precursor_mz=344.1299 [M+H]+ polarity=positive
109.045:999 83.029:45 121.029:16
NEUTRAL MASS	343.1220
CANDIDATE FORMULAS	C19H18FNO4 (+1.9 ppm), C12H26NO6PS (+2.3 ppm), C19H21NO3S (-4.6 ppm), C13H27Cl2N3OS (-7.5 ppm); 66 CHNOPSFCl formulas within 10 ppm
FORMULA	C19H18FNO4
PRECURSOR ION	C19H19FNO4+
FRAGMENTS	109.045 C7H6F+
DIAGNOSTIC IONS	109.045 = fluorobenzyl
SMILES	O=C(O)C1CCN(C(=O)c2ccccc2OCc2ccc(F)cc2)C1
NAME	1-{2-[(4-fluorophenyl)methoxy]benzoyl}pyrrolidine-3-carboxylic acid
INSTRUMENT	Bruker timsTOF Pro 2
COLLISION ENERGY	40 eV
CCS	176.5
